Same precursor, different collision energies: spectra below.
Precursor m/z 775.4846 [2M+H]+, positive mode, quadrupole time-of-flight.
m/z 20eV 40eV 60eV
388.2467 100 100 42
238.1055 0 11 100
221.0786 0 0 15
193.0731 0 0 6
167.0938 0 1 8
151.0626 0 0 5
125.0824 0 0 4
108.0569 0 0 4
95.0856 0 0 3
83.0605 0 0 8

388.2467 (C19H30N7O2+) dominates at low energy and 238.1055 (C8H12N7O2+) at high energy.
- Assigned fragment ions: 388.2467 C19H30N7O2+, 238.1055 C8H12N7O2+, 221.0786 C8H9N6O2+
- Assigned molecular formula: C19H29N7O2
- Any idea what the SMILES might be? Cc1nc(Cn2nnc(NC(=O)NC3CCC4(CCCCC4)CC3)c2C)no1
